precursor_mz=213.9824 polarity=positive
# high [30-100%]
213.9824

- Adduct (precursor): [M+H]+
- Formulas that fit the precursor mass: C4H2ClF2N3O3 (-0.7 ppm), C9H5Cl2NO (+1.4 ppm), C5H6ClFNO3P (-3.1 ppm); 7 CHNOPSFCl formulas within 5 ppm
- MolecularFormula: C9H5Cl2NO
- MS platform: Orbitrap ID-X
- CE: NCE 20
